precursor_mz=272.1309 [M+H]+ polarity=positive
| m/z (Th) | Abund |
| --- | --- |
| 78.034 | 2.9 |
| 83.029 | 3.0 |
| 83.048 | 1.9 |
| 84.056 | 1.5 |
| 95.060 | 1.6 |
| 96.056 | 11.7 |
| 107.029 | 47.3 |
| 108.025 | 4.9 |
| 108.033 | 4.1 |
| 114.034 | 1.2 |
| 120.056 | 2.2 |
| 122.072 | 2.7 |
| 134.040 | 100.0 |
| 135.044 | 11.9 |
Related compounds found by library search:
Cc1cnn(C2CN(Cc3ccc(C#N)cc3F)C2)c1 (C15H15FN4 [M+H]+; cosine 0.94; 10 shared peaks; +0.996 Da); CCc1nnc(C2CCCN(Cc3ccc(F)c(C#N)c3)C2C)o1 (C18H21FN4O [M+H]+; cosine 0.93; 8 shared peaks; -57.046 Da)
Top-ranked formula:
C14H14FN5
Assign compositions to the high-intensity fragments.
134.040 C8H5FN+, 107.029 C7H4F+, 96.056 C4H6N3+
Structure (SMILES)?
N#Cc1ccc(F)c(CNC2CCc3ncnn3C2)c1
Identity:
4-fluoro-3-[({5H,6H,7H,8H-[1,2,4]triazolo[1,5-a]pyridin-6-yl}amino)methyl]benzonitrile
Which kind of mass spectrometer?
Bruker timsTOF Pro 2
Energy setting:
60 eV
CCS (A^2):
157.8
